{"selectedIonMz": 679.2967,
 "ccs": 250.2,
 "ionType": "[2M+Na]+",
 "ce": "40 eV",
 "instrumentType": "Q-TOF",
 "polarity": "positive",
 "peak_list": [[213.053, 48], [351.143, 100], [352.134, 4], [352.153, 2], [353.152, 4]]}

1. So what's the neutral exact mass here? 328.1535
2. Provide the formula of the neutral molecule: C17H20N4O3
3. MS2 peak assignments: 351.143 C17H20N4NaO3+, 213.053 C11H10NaO3+
4. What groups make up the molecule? amide, phenol, benzene ring, pyrimidine
5. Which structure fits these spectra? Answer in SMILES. CC1(C)Cc2ccc(C(=O)NCCNc3ncccn3)c(O)c2O1
